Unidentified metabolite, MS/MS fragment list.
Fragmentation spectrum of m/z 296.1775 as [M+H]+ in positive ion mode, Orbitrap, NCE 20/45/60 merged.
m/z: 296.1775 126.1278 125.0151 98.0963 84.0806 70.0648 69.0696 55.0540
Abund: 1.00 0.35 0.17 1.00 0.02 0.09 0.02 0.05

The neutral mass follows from [M+H]+ as 296.1775 - 1.0073 = 295.1702 Da.
Taking C17H26ClNO from the 8 candidates at 5 ppm (-0.2 ppm error, RDBE 5).
Explaining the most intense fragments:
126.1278 C8H16N+, loss of C9H11ClO
125.0151 C7H6Cl+, loss of C10H21NO; chlorobenzyl
98.0963 C6H12N+, loss of C11H15ClO
70.0648 C4H8N+, loss of C13H19ClO
55.0540 C4H7+, loss of C13H20ClNO
What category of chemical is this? Benzene and substituted derivatives / Halobenzenes
Confirmed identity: Pitolisant, C17H26ClNO, Clc1ccc(CCCOCCCN2CCCCC2)cc1
